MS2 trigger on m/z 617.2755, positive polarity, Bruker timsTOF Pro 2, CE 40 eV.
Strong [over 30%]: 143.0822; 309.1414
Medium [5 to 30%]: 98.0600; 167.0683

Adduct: [2M+H]+
Formula: C16H18F2N2O2
Smiles: O=C1CCCC(C(=O)NC2CCCc3c(F)cc(F)cc32)N1
